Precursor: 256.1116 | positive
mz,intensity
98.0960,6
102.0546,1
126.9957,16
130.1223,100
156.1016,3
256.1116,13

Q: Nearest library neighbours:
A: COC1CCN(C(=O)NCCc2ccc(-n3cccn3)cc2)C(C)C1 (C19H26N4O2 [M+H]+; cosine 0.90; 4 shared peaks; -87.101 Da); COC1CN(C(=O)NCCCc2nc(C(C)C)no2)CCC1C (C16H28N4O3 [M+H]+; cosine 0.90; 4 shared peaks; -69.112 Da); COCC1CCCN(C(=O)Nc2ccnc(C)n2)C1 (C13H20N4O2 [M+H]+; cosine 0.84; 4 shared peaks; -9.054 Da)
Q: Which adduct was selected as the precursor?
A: [M+H]+
Q: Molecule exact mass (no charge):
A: 255.1041
Q: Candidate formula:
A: C11H17N3O2S
Q: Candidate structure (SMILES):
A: c1cnc(NC(=O)N2CCCC(OC)CC2)s1
Q: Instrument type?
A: Orbitrap ID-X
Q: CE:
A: 15% (normalized)
